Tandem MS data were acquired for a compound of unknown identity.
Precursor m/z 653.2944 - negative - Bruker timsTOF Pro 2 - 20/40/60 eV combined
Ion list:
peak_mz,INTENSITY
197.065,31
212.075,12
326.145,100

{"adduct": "[2M-H]-", "formula": "C16H25NO4S", "smiles": "CC(C)CC(NS(=O)(=O)c1ccc(C(C)(C)C)cc1)C(=O)O"}
